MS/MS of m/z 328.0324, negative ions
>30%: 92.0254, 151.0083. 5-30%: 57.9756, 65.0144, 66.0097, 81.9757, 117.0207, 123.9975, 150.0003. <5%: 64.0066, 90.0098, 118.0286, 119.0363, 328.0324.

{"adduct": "[M-H]-", "formula": "C14H11N5OS2", "fragments": "151.0083 C5H3N4S-, 150.0003 C5H2N4S-, 117.0207 C5HN4-", "smiles": "Cc1oc(-c2cccs2)nc1CSc1ncnc2nc[nH]c12", "instrument": "Orbitrap ID-X, MSn scans merged into one pseudo-MS2", "collision_energy": "stepped or merged NCE 20/30/40/60"}
